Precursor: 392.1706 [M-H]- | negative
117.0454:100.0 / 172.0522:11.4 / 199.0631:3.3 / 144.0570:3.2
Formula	C19H22F3N5O
Fragments	199.0631 C10H7N4O-, 144.0570 C8H6N3-
Smiles	O=C(NCc1ncnn1-c1ccccc1)N1CCC(C(F)(F)F)C2(CCC2)C1
Instrument	Bruker timsTOF Pro 2
Collision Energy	40 eV
Ccs	186.8
